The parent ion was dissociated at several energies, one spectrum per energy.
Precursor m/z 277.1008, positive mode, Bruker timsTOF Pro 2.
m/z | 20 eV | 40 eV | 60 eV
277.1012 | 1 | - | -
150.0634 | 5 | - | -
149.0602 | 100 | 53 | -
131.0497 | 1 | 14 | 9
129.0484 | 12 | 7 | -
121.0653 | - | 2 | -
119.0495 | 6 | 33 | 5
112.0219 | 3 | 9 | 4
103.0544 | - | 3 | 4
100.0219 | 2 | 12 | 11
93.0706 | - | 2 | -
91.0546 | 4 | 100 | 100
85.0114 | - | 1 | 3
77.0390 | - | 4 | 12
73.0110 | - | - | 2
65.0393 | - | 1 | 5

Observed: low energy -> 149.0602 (C9H9O2+) base peak; high energy -> 91.0546 (C7H7+) base peak.
Q: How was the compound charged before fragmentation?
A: [M+H]+
Q: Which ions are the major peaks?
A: 149.0602 C9H9O2+, 131.0497 C9H7O+, 129.0484 C5H9N2S+, 119.0495 C8H7O+, 100.0219 C4H6NS+, 91.0546 C7H7+, 77.0390 C6H5+
Q: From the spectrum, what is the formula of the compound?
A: C14H16N2O2S
Q: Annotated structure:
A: Cc1ncsc1CNC(C)c1cccc2c1OCO2
